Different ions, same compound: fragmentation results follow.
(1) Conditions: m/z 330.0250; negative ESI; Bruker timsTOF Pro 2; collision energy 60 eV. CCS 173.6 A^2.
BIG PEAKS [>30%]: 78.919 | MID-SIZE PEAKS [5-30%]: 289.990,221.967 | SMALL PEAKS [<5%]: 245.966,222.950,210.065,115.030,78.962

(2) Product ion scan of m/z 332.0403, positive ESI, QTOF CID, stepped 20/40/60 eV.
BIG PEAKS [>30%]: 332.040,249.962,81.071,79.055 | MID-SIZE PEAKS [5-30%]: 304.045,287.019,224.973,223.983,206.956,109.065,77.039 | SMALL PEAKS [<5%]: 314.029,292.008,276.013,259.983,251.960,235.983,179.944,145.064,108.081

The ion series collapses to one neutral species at 331.0323 from 330.0250 as [M-H]-, 331.0330 from 332.0403 as [M+H]+.
- Which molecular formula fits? C15H14BrN3O
- Assign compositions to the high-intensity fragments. from the [M+H]+ precursor, 249.962 C9H5BrN3O+; 223.983 C8H7BrN3+; 206.956 C8H4BrN2+; 81.071 C6H9+; 79.055 C6H7+
- Structure, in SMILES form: C=C1CC(C)(C(=O)Nc2ccc3cc(Br)cnc3n2)C1
- Name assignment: N-(6-bromo-1,8-naphthyridin-2-yl)-1-methyl-3-methylidenecyclobutane-1-carboxamide
